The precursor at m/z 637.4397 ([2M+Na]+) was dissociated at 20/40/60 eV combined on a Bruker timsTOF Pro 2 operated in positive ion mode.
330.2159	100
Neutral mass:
307.2260
Formula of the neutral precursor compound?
C17H29N3O2
